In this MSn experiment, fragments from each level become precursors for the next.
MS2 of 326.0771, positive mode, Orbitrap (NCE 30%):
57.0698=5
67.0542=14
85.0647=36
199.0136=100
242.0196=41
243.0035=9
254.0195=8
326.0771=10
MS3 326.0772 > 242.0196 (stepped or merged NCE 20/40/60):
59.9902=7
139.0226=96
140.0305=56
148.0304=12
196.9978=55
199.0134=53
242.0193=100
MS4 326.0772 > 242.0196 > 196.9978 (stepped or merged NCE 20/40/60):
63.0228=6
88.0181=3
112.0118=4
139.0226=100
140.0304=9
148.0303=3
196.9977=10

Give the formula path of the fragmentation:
C14H14F2N3O2S+ -(C5H8O)-> C9H6F2N3OS+ -(CH3NO)-> C8H3F2N2S+
- Ion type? [M+H]+
- From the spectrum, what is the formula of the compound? C14H13F2N3O2S
- Assigned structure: O=C(NCC1CCCO1)c1nnc(-c2c(F)cccc2F)s1
